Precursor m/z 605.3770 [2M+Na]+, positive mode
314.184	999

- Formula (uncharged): C16H25N3O2
- Proposed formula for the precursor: C32H50N6NaO4+
- What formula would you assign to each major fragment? 314.184 C16H25N3NaO2+
- Instrument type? Bruker timsTOF Pro 2
- Energy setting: 40 eV
- CCS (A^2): 249.9
